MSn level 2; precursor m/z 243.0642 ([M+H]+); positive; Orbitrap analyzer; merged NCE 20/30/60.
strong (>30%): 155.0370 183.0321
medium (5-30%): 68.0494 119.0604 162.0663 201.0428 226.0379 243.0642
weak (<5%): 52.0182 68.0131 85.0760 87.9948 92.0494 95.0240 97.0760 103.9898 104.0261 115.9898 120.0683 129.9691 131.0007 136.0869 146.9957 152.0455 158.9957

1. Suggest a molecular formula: C9H11ClN4O2
2. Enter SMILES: N=C1CCCN1Cc1nc(O)nc(O)c1Cl
3. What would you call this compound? Tipiracil
